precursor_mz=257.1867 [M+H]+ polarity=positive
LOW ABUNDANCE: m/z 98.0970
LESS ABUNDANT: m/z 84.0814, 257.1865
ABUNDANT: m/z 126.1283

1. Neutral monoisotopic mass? 256.1787
2. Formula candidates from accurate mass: C13H24N2O3 (+2.9 ppm), C11H21FN6 (-6.8 ppm), C13H24F4 (-7.8 ppm)
3. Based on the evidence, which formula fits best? C13H24N2O3
4. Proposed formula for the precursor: C13H25N2O3+
5. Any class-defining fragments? 84.0814 = tetrahydropyridinium (piperidine type)
6. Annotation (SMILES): CCCN1CCCCC1C(=O)N(C)CCC(=O)O
7. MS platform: Bruker timsTOF Pro 2
8. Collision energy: stepped 20/40/60 eV
9. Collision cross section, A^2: 157.8
